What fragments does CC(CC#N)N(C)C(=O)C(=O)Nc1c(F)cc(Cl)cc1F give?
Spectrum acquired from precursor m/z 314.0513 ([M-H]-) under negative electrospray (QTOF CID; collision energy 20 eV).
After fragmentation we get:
**MAJOR [30-100%]** 169.9817 [C7H2ClFNO-]
**MODERATE [5-30%]** 151.0518 [C7H7N2O2-], 199.0092, 227.0035 [C9H5ClFN2O2-], 247.0094 [C9H6ClF2N2O2-]
**MINOR [0-5%]** 134.0050 [C7HFNO-], 161.9935 [C6H3ClF2N-], 191.0271, 294.0450 [C13H10ClFN3O2-], 314.0524 [C13H11ClF2N3O2-]
